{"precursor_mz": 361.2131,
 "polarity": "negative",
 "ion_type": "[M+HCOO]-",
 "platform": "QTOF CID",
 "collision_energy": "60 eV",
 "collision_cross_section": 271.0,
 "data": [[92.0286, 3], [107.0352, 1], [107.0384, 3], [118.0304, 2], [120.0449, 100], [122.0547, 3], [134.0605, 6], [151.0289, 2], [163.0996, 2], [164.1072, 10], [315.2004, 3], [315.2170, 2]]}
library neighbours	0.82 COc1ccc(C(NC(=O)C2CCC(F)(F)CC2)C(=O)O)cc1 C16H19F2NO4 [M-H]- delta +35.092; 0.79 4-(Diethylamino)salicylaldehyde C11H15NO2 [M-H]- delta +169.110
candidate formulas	C19H28N2O2 (-0.6 ppm), C9H26F2N8O2 (+0.7 ppm), C17H27F3N2 (+7.2 ppm); 11 CHNOPSFCl formulas within 10 ppm
formula	C19H28N2O2
precursor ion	C20H29N2O4-
fragments	164.1072 C10H14NO-; 134.0605 C8H8NO-; 120.0449 C7H6NO-
groups	phenol, aniline nitrogen, nitrile, benzene ring
smiles	CC(C)CN(CCCC1(C#N)CCOCC1)c1cccc(O)c1
